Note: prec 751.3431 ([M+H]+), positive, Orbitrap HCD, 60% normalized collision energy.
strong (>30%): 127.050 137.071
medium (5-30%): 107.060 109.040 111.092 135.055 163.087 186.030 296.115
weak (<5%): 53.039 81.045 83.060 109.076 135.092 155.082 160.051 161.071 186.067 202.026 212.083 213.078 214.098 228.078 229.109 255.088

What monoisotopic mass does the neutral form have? 750.3350
Precursor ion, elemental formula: C37H43N12O6+
Formula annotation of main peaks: 137.071 C7H9N2O+; 135.055 C7H7N2O+; 109.040 C5H5N2O+
Determine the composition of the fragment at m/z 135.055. C7H7N2O+
Identify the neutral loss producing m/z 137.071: C30H34N10O5
Assigned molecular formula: C37H42N12O6
RDBE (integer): 23
Detected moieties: amide, alcohol, benzene ring, imidazole, pyrazole
Structure, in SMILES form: Cc1cc(C(=O)Nc2nc3cc(C(N)=O)cc(OCCCO)c3n2CC=CCn2c(NC(=O)c3cc(C)nn3CC)nc3cc(C(N)=O)ccc32)n(CC)n1
Proper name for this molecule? STING agonist-3
